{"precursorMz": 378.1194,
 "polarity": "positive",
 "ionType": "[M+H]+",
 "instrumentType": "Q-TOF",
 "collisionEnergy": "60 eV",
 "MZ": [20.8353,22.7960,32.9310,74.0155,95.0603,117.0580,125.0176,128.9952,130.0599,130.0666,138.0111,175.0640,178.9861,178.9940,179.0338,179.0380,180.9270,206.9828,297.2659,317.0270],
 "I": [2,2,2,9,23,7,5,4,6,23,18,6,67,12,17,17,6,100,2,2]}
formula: C16H19ClF3N3O2
name: 1-{4-[2-chloro-4-(trifluoromethyl)benzoyl]piperazin-1-yl}-2-(dimethylamino)ethan-1-one
smiles: CN(C)CC(=O)N1CCN(C(=O)c2ccc(C(F)(F)F)cc2Cl)CC1
